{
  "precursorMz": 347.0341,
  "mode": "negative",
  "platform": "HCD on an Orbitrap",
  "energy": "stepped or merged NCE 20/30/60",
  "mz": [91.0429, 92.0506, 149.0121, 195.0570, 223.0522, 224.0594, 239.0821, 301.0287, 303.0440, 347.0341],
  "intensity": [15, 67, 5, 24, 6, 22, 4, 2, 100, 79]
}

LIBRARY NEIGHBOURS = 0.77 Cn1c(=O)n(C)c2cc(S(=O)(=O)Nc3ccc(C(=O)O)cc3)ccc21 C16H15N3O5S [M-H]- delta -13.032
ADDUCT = [M-H]-
CANDIDATE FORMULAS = C15H12N2O6S (-0.7 ppm), C8H15ClF2N6OS2 (+2.4 ppm), C14H10FN4O4P (-2.9 ppm), C10H12F4N2O5S (+3.1 ppm), C16H14ClN2O3P (-4.8 ppm); 68 CHNOPSFCl formulas within 5 ppm
FORMULA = C15H12N2O6S
FRAGMENTS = 303.0440 C14H11N2O4S-; 92.0506 C6H6N-; 91.0429 C6H5N-
NEUTRAL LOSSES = CO2 (carbon dioxide) to 303.0440
GROUPS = carboxylic acid; aniline nitrogen; sulfonamide; benzene ring
SMILES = Cn1c(=O)oc2cc(S(=O)(=O)Nc3ccccc3C(=O)O)ccc21
